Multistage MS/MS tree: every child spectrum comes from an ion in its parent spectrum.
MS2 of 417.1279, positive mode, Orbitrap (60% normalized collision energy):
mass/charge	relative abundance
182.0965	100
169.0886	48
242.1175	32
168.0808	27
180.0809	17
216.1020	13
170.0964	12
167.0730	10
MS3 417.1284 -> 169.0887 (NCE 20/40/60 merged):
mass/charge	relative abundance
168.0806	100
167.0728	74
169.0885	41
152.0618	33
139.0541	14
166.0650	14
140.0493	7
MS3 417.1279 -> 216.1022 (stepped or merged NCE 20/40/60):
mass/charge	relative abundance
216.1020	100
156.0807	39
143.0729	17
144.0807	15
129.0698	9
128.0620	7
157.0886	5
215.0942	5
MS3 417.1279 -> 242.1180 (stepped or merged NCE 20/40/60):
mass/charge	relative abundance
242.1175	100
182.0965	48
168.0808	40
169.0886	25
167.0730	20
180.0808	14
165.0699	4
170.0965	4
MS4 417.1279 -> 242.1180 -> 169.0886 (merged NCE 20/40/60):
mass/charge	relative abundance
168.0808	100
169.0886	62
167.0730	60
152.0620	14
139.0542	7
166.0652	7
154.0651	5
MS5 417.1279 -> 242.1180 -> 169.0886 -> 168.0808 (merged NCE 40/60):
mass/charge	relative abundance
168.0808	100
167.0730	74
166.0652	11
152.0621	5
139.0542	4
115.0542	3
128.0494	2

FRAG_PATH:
C21H22FN2O4S+ -(C8H8FNO2S)-> C13H14NO2+
C21H22FN2O4S+ -(C6H6FNO2S)-> C15H16NO2+ -(C3H5O2)-> C12H11N+ -(H)-> C12H10N+
adduct	[M+H]+
formula	C21H21FN2O4S
smiles	C(Cn1c2c(c3ccccc31)CC(NS(=O)(=O)c1ccc(F)cc1)CC2)C(=O)O
name	Ramatroban
